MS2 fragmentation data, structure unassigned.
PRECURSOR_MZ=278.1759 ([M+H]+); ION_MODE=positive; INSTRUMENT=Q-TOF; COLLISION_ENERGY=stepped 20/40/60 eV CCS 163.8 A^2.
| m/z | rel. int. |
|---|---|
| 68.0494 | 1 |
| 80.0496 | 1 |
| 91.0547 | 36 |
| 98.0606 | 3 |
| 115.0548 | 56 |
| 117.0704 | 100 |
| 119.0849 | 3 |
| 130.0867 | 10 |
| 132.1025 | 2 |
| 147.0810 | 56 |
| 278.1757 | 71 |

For [M+H]+ the neutral molecule weighs 278.1759 - 1.0073 = 277.1686.
Considering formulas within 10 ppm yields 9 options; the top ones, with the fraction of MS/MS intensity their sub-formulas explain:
C13H24FNO4 -1.1 ppm, 6%
C16H23NO3 +3.0 ppm, 99%
C14H20FN5 -6.0 ppm, 73%
C9H20FN7O2 +8.6 ppm, 27%
C14H20FN5 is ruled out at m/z 130.0867, a fragment that C16H23NO3 explains as C6H12NO2+.
Consensus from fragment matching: C16H23NO3 (+3.0 ppm error, RDBE 6).
Product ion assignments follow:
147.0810 C10H11O+, loss of C6H13NO2
130.0867 C6H12NO2+, loss of C10H12O
117.0704 C9H9+, loss of C7H15NO3
115.0548 C9H7+, loss of C7H17NO3
91.0547 C7H7+, loss of C9H17NO3; benzyl/tropylium
Top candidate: [(2S,4R)-1-[(3,4-dihydro-1H-2-benzopyran-5-yl)methyl]-4-methoxypyrrolidin-2-yl]methanol, C16H23NO3, SMILES COC1CC(CO)N(Cc2cccc3c2CCOC3)C1
